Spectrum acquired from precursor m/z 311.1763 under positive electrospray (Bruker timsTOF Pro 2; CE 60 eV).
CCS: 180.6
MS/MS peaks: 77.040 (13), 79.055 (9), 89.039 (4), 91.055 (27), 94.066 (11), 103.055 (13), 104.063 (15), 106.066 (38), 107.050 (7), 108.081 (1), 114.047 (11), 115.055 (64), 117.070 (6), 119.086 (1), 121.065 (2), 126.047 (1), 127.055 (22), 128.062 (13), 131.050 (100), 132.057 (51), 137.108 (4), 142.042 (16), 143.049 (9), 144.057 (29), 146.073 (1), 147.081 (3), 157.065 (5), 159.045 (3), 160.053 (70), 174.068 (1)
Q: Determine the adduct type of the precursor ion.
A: [M+H]+
Q: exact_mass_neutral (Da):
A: 310.1681
Q: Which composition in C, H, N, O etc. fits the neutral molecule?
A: C19H22N2O2
Q: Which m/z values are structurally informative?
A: 91.055 = benzyl/tropylium; 77.040 = phenyl
Q: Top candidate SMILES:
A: COc1cccc(C2CC2C(=O)N(C)Cc2cccc(C)n2)c1
Q: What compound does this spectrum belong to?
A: 2-(3-methoxyphenyl)-N-methyl-N-[(6-methylpyridin-2-yl)methyl]cyclopropane-1-carboxamide
